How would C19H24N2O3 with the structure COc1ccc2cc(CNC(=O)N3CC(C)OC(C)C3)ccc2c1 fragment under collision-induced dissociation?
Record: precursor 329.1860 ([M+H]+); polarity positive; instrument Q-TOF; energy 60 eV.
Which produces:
128.0625 | 999 C10H8+; 171.0811 | 609 C12H11O+; 156.0575 | 154 C11H8O+; 141.0702 | 57 C11H9+; 127.0542 | 35 C10H7+; 84.0443 | 35 C4H6NO+; 115.0545 | 31 C9H7+; 142.0779 | 22 C11H10+
